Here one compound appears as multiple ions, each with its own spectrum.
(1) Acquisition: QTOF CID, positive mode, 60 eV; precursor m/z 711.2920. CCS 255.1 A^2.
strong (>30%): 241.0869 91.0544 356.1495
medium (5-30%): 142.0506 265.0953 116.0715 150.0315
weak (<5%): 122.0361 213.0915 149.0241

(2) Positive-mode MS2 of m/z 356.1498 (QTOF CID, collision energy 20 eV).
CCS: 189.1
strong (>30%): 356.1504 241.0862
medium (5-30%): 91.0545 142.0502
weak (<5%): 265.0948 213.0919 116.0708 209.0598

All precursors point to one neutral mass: 355.1424 from 711.2920 as [2M+H]+; 355.1425 from 356.1498 as [M+H]+.
Question: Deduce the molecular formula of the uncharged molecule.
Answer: C20H21NO5
Question: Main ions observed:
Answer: from the [M+H]+ precursor, 265.0948 C13H15NO5+, 241.0862 C15H13O3+, 142.0502 C6H8NO3+, 91.0545 C7H7+
Question: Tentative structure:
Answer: c1ccc(COc2ccc(C(=O)N3CCC(C(=O)O)C3)cc2OC)cc1
